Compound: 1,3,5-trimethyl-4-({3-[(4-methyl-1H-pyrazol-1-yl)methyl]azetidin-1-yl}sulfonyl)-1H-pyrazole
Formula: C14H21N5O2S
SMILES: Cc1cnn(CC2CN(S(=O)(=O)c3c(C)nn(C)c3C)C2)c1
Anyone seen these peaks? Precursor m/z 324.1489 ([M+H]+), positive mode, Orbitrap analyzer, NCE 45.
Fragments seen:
abundant (above 30% of base peak) | 121.0758 / 122.0836 / 173.0379 / 214.0645 / 324.1488
less abundant (5-30%) | 56.0494 / 95.0602 / 123.0915
